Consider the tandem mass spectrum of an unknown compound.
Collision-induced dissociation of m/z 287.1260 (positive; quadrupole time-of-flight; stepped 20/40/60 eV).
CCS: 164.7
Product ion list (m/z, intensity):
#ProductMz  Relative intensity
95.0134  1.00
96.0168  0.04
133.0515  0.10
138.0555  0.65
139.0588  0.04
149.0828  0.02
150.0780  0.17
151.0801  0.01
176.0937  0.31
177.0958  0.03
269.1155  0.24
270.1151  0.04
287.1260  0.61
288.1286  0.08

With [M+H]+ as the ion type, we get M = 287.1260 - 1.0073 = 286.1187.
Mass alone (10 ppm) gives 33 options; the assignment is C13H14N6O2, error +3.1 ppm, RDBE 10.
What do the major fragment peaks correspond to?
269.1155 C13H13N6O+, loss of water (H2O)
176.0937 C8H10N5+, loss of C5H5NO2
150.0780 C6H8N5+, loss of C7H7NO2
138.0555 C7H8NO2+, loss of C6H7N5
133.0515 C6H5N4+, loss of C7H10N2O2
95.0134 C5H3O2+, loss of C8H12N6
Product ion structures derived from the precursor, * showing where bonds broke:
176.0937 *CCNc1ncnc2c1cnn2C
150.0780 *Nc1ncnc2c1cnn2C
138.0555 *CCNC(=O)c1ccco1
133.0515 *c1ncnc2c1cnn2C
Structure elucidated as c12cnn(C)c1ncnc2NCCNC(=O)c1ccco1; its formula is C13H14N6O2.
